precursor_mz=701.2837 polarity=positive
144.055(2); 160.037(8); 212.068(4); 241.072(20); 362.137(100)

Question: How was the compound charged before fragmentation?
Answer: [2M+Na]+
Question: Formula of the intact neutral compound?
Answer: C20H21NO4
Question: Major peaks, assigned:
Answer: 362.137 C20H21NNaO4+; 212.068 C11H11NNaO2+; 160.037 C7H7NNaO2+
Question: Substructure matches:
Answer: amide, benzene ring, furan
Question: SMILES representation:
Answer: CCc1ccc(OCC(=O)N(Cc2ccco2)Cc2ccco2)cc1
Question: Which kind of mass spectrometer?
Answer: Bruker timsTOF Pro 2
Question: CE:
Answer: 60 eV
Question: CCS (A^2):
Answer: 266.8
